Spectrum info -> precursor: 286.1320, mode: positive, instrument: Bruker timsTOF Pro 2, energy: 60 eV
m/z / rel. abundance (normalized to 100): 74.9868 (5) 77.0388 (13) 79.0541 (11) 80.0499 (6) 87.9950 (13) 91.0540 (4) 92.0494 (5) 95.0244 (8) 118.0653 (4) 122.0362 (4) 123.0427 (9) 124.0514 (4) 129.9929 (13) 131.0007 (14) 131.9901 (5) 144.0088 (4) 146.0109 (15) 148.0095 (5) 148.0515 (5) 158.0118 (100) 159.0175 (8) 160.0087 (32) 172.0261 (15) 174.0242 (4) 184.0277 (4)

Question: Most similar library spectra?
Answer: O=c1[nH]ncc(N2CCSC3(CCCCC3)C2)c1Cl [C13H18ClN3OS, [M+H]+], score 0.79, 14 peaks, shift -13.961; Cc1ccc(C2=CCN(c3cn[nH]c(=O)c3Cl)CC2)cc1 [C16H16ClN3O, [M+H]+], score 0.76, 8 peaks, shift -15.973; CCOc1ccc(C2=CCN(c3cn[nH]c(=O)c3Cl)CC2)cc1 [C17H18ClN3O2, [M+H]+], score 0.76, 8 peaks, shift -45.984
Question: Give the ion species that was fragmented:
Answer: [M+H]+
Question: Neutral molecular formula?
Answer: C13H20ClN3O2
Question: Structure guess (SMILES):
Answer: CCCOC1CCCN(c2cn[nH]c(=O)c2Cl)CC1
